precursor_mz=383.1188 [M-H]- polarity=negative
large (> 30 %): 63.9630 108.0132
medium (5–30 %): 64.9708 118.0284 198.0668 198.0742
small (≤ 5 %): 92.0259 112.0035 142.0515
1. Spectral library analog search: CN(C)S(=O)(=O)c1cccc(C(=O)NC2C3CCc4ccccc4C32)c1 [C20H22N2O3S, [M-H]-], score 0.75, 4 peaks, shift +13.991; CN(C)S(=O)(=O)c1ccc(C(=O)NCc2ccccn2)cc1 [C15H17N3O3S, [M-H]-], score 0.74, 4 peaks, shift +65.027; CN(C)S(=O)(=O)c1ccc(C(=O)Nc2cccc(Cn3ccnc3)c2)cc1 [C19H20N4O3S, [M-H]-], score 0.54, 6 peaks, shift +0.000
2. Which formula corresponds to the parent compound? C19H20N4O3S
3. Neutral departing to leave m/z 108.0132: C17H13N3O
4. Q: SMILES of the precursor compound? CCNS(=O)(=O)c1cccc(C(=O)Nc2cccc(Cn3ccnc3)c2)c1
5. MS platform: Bruker timsTOF Pro 2
6. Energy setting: 60 eV
7. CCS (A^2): 200.2
